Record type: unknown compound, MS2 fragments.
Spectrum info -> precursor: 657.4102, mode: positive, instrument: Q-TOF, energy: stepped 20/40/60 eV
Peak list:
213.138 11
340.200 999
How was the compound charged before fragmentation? [2M+Na]+. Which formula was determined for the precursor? C36H54N6NaO4+. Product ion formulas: 340.200 C18H27N3NaO2+. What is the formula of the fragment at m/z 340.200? C18H27N3NaO2+. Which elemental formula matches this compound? C18H27N3O2. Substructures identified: primary amine; urea; benzene ring; piperidine. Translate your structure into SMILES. CC1COCC1NC(=O)N1CCC(CN)(c2ccccc2)CC1. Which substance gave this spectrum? 4-(aminomethyl)-N-(4-methyloxolan-3-yl)-4-phenylpiperidine-1-carboxamide.
